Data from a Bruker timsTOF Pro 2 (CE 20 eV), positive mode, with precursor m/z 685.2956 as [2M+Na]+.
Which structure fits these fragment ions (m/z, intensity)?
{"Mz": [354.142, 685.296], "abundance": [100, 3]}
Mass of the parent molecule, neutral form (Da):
331.1532
Give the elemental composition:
C17H21N3O4
Which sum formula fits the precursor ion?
C34H42N6NaO8+
Exercise: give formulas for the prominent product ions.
354.142 C17H21N3NaO4+
